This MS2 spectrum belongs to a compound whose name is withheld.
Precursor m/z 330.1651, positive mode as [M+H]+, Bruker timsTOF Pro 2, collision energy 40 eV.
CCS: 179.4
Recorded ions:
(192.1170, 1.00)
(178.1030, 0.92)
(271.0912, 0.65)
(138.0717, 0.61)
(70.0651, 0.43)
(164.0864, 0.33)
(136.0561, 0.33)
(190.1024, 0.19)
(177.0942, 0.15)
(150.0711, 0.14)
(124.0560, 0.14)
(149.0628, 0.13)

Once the [M+H]+ adduct is accounted for, M = 330.1651 - 1.0073 = 329.1578 Da.
Of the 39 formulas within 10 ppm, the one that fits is C15H24FN3O2S (+1.5 ppm, RDBE 5).
Taking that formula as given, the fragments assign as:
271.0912 C12H16FN2O2S+, loss of C3H9N
192.1170 C7H18N3OS+, loss of C8H7FO
190.1024 C12H13FN+, loss of C3H12N2O2S
178.1030 C11H13FN+, loss of C4H12N2O2S
164.0864 C10H11FN+, loss of C5H14N2O2S
150.0711 C9H9FN+, loss of C6H16N2O2S
138.0717 C8H9FN+, loss of C7H16N2O2S
136.0561 C8H7FN+, loss of C7H18N2O2S
70.0651 C4H8N+, loss of C11H17FN2O2S
Structural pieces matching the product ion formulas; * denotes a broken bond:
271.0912 *S(=O)(=O)NC1CCCN(c2ccc(F)cc2C)C1
190.1024 *C1CCCN(c2ccc(F)cc2C)C1
ID: C1(NS(=O)(=O)NC(C)C)CCCN(c2ccc(F)cc2C)C1  FORMULA: C15H24FN3O2S
The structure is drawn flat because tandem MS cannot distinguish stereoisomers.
